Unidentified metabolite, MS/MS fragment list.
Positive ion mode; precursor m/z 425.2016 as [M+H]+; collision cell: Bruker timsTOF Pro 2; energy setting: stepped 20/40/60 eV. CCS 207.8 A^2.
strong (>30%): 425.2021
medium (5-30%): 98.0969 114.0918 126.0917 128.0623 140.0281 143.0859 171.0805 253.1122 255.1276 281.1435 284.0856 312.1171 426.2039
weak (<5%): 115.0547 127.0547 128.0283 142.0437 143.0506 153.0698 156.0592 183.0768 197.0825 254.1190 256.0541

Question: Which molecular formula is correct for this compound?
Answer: C23H28N4O2S
Question: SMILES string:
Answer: CCn1c(CN2CCCCCC2=O)nnc1SCCOc1ccc2ccccc2c1
